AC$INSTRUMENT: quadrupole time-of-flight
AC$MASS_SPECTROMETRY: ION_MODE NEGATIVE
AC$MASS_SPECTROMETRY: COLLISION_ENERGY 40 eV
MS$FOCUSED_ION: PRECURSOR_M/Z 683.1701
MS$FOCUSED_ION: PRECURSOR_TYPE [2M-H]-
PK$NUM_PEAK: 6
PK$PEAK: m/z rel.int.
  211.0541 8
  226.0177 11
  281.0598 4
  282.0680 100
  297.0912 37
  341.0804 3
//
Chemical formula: C14H18N2O6S
For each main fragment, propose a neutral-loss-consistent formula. 297.0912 C13H17N2O4S-, 281.0598 C12H13N2O4S-, 226.0177 C9H8NO4S-, 211.0541 C9H11N2O2S-
Structure, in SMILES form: COC(C)(C(=O)O)C(=O)Nc1cccc(S(=O)(=O)NC2CC2)c1
Which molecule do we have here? 2-{[3-(cyclopropylsulfamoyl)phenyl]carbamoyl}-2-methoxy-2-methylacetic acid
